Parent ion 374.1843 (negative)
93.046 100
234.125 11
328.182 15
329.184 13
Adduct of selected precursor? [M+HCOO]-. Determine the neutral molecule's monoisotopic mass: 329.1852. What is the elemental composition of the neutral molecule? C17H23N5O2. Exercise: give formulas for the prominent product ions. 329.184 C17H23N5O2-; 234.125 C12H16N3O2-; 93.046 C5H5N2-. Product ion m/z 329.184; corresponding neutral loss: CHO2. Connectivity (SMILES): CCn1cc(C2OCCCC2CNC(=O)c2cncnc2C)cn1. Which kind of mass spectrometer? Bruker timsTOF Pro 2. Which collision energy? 40 eV. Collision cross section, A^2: 189.8.
